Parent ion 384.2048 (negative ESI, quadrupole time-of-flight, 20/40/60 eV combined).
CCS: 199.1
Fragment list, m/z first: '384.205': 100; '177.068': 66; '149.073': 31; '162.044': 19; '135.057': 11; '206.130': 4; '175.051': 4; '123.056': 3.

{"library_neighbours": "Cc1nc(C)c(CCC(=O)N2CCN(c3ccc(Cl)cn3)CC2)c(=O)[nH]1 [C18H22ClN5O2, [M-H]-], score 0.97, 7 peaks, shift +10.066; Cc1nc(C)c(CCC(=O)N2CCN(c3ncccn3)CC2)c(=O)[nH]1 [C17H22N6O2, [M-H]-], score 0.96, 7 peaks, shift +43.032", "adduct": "[M-H]-", "neutral_mass": "385.2114", "candidate_formulas": "C20H27N5O3 (+1.8 ppm), C16H32FNO8 (+2.3 ppm), C14H29F2N5O5 (-4.2 ppm); 52 CHNOPSFCl formulas within 10 ppm", "formula": "C20H27N5O3", "fragments": "177.068 C9H9N2O2-, 149.073 C8H9N2O-, 135.057 C7H7N2O-", "name": "5-{3-[4-(6-ethoxypyridin-2-yl)piperazin-1-yl]-3-oxopropyl}-2,6-dimethyl-3,4-dihydropyrimidin-4-one", "smiles": "CCOc1cccc(N2CCN(C(=O)CCc3c(C)nc(C)[nH]c3=O)CC2)n1"}
